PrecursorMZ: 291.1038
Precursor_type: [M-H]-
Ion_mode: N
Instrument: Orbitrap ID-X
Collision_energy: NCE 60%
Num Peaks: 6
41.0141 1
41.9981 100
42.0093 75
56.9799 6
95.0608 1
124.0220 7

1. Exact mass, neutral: 292.1106
2. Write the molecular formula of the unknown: C12H16N6OS
3. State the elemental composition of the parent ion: C12H15N6OS-
4. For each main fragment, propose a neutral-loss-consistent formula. 124.0220 C6H6NS-; 41.9981 CNO-
5. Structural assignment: C(=O)(NC(c1nn[nH]n1)C(C)C)c1csc(C2CC2)n1
